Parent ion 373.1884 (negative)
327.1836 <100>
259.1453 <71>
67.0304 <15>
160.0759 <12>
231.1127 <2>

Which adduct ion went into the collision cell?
[M+HCOO]-
Give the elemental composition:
C18H24N4O2
Which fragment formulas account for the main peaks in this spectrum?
327.1836 C18H23N4O2-, 259.1453 C15H19N2O2-, 160.0759 C10H10NO-, 67.0304 C3H3N2-
Identify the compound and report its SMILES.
CCC(C)NC(=O)c1cccc(CNC(=O)CCn2cccn2)c1
Instrument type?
Bruker timsTOF Pro 2
Which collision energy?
20/40/60 eV combined
Collision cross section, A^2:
189.8
